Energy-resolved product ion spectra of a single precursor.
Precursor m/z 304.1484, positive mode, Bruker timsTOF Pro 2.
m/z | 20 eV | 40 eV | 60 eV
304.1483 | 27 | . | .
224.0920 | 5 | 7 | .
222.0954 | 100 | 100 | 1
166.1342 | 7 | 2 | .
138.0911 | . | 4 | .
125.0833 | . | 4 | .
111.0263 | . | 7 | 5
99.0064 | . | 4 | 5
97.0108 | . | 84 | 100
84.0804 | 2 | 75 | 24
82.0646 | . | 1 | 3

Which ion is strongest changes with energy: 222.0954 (C12H16NOS+) at the low end, 97.0108 (C5H5S+) at the high end.
Q: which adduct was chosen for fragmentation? [M+H]+
Note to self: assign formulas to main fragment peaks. 222.0954 C12H16NOS+, 97.0108 C5H5S+, 84.0804 C5H10N+
What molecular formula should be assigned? C16H21N3OS
Assigned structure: Cc1cnn(CC2CCCN2C(=O)CCc2ccsc2)c1
